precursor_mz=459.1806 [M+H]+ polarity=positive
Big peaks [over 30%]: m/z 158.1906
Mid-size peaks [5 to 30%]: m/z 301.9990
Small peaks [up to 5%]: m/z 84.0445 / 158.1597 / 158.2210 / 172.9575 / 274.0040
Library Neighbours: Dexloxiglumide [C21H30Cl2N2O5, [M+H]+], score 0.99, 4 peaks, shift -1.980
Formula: C22H32Cl2N2O4
Class: Carboxylic acids and derivatives / Amino acids, peptides, and analogues
Name: Lorglumide
Smiles: CCCCCN(CCCCC)C(=O)C(CCC(=O)O)NC(=O)c1ccc(Cl)c(Cl)c1
Instrument: Orbitrap ID-X
Collision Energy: NCE 15%
